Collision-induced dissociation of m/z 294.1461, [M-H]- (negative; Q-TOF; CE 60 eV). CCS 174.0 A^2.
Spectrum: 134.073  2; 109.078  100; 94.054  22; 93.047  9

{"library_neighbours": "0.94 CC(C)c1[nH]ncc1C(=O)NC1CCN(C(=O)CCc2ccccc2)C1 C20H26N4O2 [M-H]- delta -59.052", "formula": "C14H21N3O4", "fragments": "109.078 C6H9N2-, 94.054 C5H6N2-, 93.047 C5H5N2-", "name": "4-[1-ethyl-3-(propan-2-yl)-1H-pyrazole-5-carbonyl]morpholine-2-carboxylic acid", "smiles": "O=C(O)C1CN(C(=O)c2cc(C(C)C)nn2CC)CCO1"}
